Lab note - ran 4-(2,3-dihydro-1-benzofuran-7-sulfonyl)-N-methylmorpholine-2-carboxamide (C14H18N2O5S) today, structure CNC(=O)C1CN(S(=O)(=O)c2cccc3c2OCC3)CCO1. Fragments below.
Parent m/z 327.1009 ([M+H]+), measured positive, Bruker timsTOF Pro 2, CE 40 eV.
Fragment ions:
119.0498 100
91.0545 92
86.0603 55
183.0118 39
167.0171 29
135.0448 28
84.0446 12
118.0416 7
85.0525 6
107.0500 5
151.0215 3
65.0390 3
100.0399 2
147.0562 2
133.0657 2
CCS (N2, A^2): 167.2
